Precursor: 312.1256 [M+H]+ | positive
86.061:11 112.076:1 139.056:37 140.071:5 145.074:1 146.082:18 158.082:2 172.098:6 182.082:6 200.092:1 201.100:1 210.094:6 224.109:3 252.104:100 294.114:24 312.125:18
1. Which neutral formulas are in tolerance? C16H22FNS2 (+1.8 ppm), C15H18FNO5 (+4.6 ppm), C16H17N5S (-6.9 ppm); 35 CHNOPSFCl formulas within 10 ppm
2. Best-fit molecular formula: C15H18FNO5
3. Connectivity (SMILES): CC(Oc1cccc(F)c1)C(=O)N1CCOCC1CC(=O)O
4. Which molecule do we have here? 2-{4-[2-(3-fluorophenoxy)propanoyl]morpholin-3-yl}acetic acid
5. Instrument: Bruker timsTOF Pro 2
6. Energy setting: 20 eV
